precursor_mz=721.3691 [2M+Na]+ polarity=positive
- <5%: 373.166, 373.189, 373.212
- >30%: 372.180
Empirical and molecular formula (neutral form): C20H23N5O. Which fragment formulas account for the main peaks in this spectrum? 372.180 C20H23N5NaO+. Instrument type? Bruker timsTOF Pro 2. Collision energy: 60 eV. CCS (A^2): 265.3.
